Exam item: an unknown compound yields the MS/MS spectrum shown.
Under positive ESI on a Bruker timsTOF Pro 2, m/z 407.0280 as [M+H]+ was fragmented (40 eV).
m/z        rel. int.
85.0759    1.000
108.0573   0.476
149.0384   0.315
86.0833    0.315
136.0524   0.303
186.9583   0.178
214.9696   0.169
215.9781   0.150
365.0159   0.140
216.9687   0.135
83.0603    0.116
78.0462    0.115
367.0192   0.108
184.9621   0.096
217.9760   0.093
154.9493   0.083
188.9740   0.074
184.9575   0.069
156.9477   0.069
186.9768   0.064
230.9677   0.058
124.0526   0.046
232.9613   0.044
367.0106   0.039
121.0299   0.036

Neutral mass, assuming [M+H]+: 407.0280 - 1.0073 = 406.0207 Da.
The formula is C14H19BrN2O5S (+2.3 ppm, RDBE 6).
Annotated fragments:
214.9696 C8H8BrO2+, loss of C6H12N2O3S
136.0524 C8H8O2+, loss of C6H12BrN2O3S
108.0573 C7H8O+, loss of C7H12BrN2O4S
86.0833 C4H10N2+, loss of C10H10BrO5S
85.0759 C4H9N2+, loss of C10H11BrO5S
Match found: C14H19BrN2O5S / COc1cc(S(=O)(=O)N2CCN(C(C)=O)CC2)c(OC)cc1Br
